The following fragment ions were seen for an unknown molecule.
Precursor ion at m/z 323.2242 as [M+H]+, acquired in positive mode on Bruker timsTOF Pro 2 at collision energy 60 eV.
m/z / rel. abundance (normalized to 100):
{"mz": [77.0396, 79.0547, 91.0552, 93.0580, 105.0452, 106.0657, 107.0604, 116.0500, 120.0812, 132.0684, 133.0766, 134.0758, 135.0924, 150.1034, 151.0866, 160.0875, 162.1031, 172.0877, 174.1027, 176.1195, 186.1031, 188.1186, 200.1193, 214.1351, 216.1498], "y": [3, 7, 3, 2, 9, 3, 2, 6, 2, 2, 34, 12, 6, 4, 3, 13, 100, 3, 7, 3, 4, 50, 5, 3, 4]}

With [M+H]+ as the ion type, we get M = 323.2242 - 1.0073 = 322.2169.
Filtering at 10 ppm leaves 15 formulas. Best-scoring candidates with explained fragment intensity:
C17H27FN4O +0.1 ppm, 91%
C20H26N4 +3.7 ppm, 94%
C10H24F2N10 +4.9 ppm, 29%
C17H30N4S -6.8 ppm, 93%
Scoring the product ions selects C20H26N4 (mass error +3.7 ppm, RDBE 10).
Fragment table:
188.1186 C11H14N3+, loss of C9H13N
174.1027 C10H12N3+, loss of C10H15N
162.1031 C9H12N3+, loss of C11H15N
160.0875 C9H10N3+, loss of C11H17N
135.0924 C8H11N2+, loss of C12H16N2
133.0766 C8H9N2+, loss of C12H18N2
116.0500 C8H6N+, loss of C12H21N3
105.0452 C6H5N2+, loss of C14H22N2
79.0547 C6H7+, loss of C14H20N4
Structural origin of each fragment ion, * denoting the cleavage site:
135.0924 *c1ncc2c(n1)CCCC2
133.0766 *c1ncc2c(n1)CCCC2
116.0500 *C(*)N(C)c1ccccc1
79.0547 *c1ccccc1
Pretty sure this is CN(c1ccccc1)C1CCN(c2ncc3c(n2)CCCC3)CC1 - formula checks out as C20H26N4.
